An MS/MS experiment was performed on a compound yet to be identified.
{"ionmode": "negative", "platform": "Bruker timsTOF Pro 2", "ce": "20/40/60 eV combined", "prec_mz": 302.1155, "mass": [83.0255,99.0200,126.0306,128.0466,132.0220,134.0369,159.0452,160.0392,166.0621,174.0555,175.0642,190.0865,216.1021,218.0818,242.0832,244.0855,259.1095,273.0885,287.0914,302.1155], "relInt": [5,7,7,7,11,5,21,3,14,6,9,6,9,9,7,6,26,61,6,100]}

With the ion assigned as [M-H]-, the free molecule has mass 302.1155 + 1.0073 = 303.1228.
Got 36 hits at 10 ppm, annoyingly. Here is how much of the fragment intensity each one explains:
C12H18FN3O5 -0.9 ppm, 70%
C15H17N3O4 +2.9 ppm, 87%
C10H18ClN7O2 +5.7 ppm, 86%
C9H18N7O3P +6.3 ppm, 85%
C15H17N3O4 was retained as the molecular formula: +2.9 ppm, RDBE 9, best fragment agreement.
Given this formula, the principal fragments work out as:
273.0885 C14H13N2O4-, loss of CH3N
259.1095 C14H15N2O3-, loss of isocyanic acid (CHNO)
218.0818 C12H12NO3-, loss of C3H4N2O
216.1021 C13H14NO2-, loss of C2H2N2O2
175.0642 C10H9NO2-, loss of C5H7N2O2
159.0452 C10H7O2-, loss of C5H9N3O2
99.0200 C3H3N2O2-, loss of C12H13NO2
Conclusion: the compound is COc1cccc2cc(C(C)NC(=O)C3CNC(=O)N3)oc12, formula C15H17N3O4.
